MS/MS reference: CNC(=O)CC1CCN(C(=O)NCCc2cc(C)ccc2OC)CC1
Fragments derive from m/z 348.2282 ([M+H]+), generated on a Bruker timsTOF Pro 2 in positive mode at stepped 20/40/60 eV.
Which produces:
82.066/50, 83.086/10,
126.092/100, 140.108/26,
149.096/13, 157.134/88,
183.113/44, 348.228/45
CCS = 182.5
